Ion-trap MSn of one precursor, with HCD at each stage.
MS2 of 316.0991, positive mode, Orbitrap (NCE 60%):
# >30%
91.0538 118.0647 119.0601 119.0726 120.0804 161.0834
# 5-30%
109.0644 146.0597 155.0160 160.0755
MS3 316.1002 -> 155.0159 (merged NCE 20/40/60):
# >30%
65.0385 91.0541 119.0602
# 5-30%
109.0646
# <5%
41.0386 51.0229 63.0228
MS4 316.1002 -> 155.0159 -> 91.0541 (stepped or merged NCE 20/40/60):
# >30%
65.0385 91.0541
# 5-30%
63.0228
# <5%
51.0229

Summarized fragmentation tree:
C17H18NO3S+ -(C10H11NO)-> C7H7O2S+ -(O2S)-> C7H7+
adduct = [M+H]+
formula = C17H17NO3S
smiles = Cc1ccc(S(=O)(=O)CC(=O)N2CCc3ccccc32)cc1
